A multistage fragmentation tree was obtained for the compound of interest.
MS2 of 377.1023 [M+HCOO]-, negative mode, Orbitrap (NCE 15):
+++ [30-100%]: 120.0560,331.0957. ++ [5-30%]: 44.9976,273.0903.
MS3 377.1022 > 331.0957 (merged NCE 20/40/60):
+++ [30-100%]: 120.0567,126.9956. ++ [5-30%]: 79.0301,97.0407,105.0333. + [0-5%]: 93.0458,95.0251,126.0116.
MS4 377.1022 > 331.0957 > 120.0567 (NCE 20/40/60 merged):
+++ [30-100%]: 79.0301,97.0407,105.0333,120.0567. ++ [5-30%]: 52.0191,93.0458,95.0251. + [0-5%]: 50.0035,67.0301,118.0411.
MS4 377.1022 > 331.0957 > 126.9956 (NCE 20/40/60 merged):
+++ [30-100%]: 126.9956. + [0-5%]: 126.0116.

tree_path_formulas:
C17H18ClN4O4- -(CH2O2)-> C16H16ClN4O2- -(C10H10ClNO2)-> C6H6N3-
C17H18ClN4O4- -(CH2O2)-> C16H16ClN4O2- -(C10H12N4O)-> C6H4ClO-
formula: C16H17ClN4O2
smiles: Cc1cc2n(CCNC(=O)COc3ccc(Cl)cc3)ccn2n1
